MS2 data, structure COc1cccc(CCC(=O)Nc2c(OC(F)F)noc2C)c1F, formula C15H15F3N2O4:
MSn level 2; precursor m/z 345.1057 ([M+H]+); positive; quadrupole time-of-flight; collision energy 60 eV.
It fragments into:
m/z;I (%);ion
77.039;33;C6H5+
83.030;16;C5H4F+
91.055;19;C7H7+
96.037;25;C6H5F+
101.039;12;C8H5+
103.055;52;
105.034;10;C7H5O+
109.045;88;
118.042;15;C8H6O+
121.045;13;C8H6F+
124.033;13;
137.040;11;C8H6FO+
138.048;77;C8H7FO+
139.056;100;
148.033;9;
153.072;30;
